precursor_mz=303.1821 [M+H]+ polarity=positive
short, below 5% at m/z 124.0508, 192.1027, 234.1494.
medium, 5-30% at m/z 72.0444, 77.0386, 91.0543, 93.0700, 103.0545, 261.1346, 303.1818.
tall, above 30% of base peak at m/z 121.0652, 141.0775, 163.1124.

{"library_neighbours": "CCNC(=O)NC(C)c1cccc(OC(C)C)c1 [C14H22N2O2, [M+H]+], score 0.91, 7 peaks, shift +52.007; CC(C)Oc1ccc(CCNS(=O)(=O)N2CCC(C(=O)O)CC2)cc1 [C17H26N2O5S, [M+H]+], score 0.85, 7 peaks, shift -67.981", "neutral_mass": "302.1743", "formula": "C16H22N4O2", "fragments": "163.1124 C11H15O+; 141.0775 C5H9N4O+; 121.0652 C8H9O+; 103.0545 C8H7+; 93.0700 C7H9+; 91.0543 C7H7+; 77.0386 C6H5+; 72.0444 C3H6NO+", "diagnostic_ions": "91.0543 = benzyl/tropylium, 77.0386 = phenyl", "groups": "amide; benzene ring", "smiles": "CC(C)Oc1cccc(C(C)NC(=O)CCn2cncn2)c1", "instrument": "Bruker timsTOF Pro 2", "collision_energy": "20/40/60 eV combined", "ccs": "165.6"}
